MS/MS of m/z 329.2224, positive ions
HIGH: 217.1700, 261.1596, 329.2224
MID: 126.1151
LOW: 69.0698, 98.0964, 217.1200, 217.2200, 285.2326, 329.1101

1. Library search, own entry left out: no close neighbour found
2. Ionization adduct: [M+H]+
3. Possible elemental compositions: C20H28N2O2 (+0.1 ppm), C13H28N8S (-2.0 ppm), C15H31F3N2S (-2.7 ppm), C15H29ClN6 (+2.7 ppm), C13H25FN8O (+4.8 ppm); 12 CHNOPSFCl formulas within 5 ppm
4. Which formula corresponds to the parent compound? C20H28N2O2
5. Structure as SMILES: C1C(Cc2ccccc2)N(C(=O)OC2CCCC2)CCN1C1CC1
6. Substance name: cyclopentyl 2-benzyl-4-cyclopropylpiperazine-1-carboxylate
7. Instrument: Orbitrap ID-X
8. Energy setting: 20% (normalized)
